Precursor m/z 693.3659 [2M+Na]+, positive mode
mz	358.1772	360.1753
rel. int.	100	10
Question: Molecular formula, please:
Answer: C14H29N3O4S
Question: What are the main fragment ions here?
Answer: 358.1772 C14H29N3NaO4S+
Question: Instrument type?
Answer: Bruker timsTOF Pro 2
Question: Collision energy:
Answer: 60 eV
Question: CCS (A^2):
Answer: 253.0
